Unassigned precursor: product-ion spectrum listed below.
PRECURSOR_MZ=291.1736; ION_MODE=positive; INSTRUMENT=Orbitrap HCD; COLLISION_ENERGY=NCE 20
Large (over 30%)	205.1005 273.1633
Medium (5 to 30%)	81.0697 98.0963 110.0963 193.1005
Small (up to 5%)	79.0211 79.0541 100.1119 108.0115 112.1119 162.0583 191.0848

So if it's [M+H]+, the molecule itself is 291.1736 - 1.0073 = 290.1663 Da.
The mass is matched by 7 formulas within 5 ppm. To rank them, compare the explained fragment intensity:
C13H26N2O3S -0.3 ppm, 100%
C11H20F2N6O -1.2 ppm, 100%
C13H23F5O -2.0 ppm, 64%
Coverage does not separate C13H26N2O3S from C11H20F2N6O; the formula is C13H26N2O3S (-0.3 ppm, RDBE 2).
Top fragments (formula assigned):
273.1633 C13H25N2O2S+, loss of water (H2O)
205.1005 C8H17N2O2S+, loss of C5H10O
193.1005 C7H17N2O2S+, loss of C6H10O
110.0963 C7H12N+, loss of C6H15NO3S
100.1119 C6H14N+, loss of C7H13NO3S
98.0963 C6H12N+, loss of C7H15NO3S
81.0697 C6H9+, loss of C7H18N2O3S
Annotated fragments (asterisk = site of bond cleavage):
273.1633 *C1(CN(C)S(=O)(=O)N2CCC(C)CC2)CCCC1
205.1005 *CN(C)S(=O)(=O)N1CCC(C)CC1
193.1005 *N(C)S(=O)(=O)N1CCC(C)CC1
110.0963 *N(C)CC1(*)CCCC1
So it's CC1CCN(S(=O)(=O)N(C)CC2(O)CCCC2)CC1, which fits C13H26N2O3S.
